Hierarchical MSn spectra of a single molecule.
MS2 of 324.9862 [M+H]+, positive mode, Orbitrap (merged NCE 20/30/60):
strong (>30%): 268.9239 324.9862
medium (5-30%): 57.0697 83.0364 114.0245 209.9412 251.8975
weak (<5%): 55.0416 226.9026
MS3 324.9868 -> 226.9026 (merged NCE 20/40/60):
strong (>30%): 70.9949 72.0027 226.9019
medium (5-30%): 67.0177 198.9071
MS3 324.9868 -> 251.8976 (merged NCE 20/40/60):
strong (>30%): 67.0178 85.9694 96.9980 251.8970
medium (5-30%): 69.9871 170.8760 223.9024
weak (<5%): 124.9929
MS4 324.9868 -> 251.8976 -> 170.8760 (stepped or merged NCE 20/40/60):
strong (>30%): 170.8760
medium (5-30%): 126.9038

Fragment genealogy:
C9H14IN2OS+ -(C4H11N)-> C5H3INOS+
So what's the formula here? C9H13IN2OS. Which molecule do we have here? 2-(butylsulfanyl)-5-iodo-6-methyl-4-pyrimidinol. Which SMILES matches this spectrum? CCCCSc1nc(=O)c(I)c(C)[nH]1.
